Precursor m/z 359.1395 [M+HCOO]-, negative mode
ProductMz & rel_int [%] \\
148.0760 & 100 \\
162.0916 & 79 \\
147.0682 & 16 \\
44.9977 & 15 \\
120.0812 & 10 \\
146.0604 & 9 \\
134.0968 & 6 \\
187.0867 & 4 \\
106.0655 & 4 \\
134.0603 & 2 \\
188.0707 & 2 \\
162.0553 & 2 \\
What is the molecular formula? C18H19FN2O2
Which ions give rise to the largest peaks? 162.0916 C10H12NO-, 148.0760 C9H10NO-, 147.0682 C9H9NO-, 146.0604 C9H8NO-, 120.0812 C8H10N-
What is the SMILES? O=C(COc1ccnc2c1CCCC2)NCc1ccccc1F
Instrument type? Orbitrap ID-X
Which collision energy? NCE 60%
